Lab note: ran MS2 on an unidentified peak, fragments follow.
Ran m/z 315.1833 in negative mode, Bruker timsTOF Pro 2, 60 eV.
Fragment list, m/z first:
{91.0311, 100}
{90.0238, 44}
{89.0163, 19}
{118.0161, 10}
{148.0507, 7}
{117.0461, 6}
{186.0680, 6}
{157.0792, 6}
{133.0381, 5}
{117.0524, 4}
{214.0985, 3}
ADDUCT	[M-H]-
FORMULA	C17H24N4O2
SMILES	COC1CCN(C2CCCC2N(C)C(=O)c2ccc(C#N)[nH]2)C1
